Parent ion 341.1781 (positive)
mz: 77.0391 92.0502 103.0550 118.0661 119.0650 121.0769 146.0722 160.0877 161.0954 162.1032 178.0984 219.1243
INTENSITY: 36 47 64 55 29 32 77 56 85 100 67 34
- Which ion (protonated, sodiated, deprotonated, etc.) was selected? [M+H]+
- Suggest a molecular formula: C19H21FN4O
- Which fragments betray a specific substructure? 77.0391 = phenyl
- Hydrogen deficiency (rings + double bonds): 11
- Connectivity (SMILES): Cc1cc(C(=O)N(C)C(C)c2ccccc2F)c2c(C)nn(C)c2n1
- MS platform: Bruker timsTOF Pro 2
- Collision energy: 60 eV
- Collision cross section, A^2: 179.4
